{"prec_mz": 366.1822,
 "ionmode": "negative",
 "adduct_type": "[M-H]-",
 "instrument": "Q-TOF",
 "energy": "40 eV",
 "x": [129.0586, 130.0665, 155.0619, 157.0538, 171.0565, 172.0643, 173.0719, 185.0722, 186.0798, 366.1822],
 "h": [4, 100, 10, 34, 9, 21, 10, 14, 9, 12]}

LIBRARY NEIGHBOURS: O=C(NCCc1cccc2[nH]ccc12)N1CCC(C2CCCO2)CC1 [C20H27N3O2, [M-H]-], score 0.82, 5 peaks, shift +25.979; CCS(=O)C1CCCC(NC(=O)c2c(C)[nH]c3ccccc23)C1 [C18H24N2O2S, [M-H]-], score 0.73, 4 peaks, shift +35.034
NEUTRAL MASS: 367.1896
FORMULA: C21H25N3O3
FRAGMENTS: 185.0722 C11H9N2O-; 172.0643 C10H8N2O-; 157.0538 C10H7NO-; 155.0619 C10H7N2-; 130.0665 C9H8N-
SMILES: Cc1ccc(C(CNC(=O)c2c(C)[nH]c3ccccc23)N2CCOCC2)o1
